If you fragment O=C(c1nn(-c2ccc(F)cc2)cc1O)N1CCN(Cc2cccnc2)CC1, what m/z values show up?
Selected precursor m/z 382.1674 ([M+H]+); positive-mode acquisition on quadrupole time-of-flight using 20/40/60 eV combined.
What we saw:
strong (>30%): 94.066 205.042 [C10H6FN2O2+] 289.110 [C14H14FN4O2+] 382.169 [C20H21FN5O2+]
medium (5-30%): 85.077 [C4H9N2+] 92.050 93.058 95.030 [C6H4F+] 122.041 178.134 [C10H16N3+] 339.126 [C18H16FN4O2+]
weak (<5%): 150.035 248.083 [C12H11FN3O2+] 274.099 [C14H13FN3O2+]
